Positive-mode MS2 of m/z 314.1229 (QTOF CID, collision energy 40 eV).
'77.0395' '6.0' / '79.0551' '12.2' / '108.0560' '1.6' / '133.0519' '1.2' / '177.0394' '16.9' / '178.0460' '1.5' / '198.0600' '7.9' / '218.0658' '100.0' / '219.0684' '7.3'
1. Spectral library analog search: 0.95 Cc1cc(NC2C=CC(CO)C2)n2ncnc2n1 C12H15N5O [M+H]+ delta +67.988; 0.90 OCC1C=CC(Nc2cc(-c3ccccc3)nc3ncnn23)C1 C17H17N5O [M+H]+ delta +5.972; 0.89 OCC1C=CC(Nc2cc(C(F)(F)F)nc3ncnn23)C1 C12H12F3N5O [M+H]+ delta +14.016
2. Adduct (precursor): [M+H]+
3. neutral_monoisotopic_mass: 313.1150
4. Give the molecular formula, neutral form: C13H14F3N5O
5. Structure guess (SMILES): Cc1cc(NC2C=CC(CO)C2)n2nc(C(F)(F)F)nc2n1
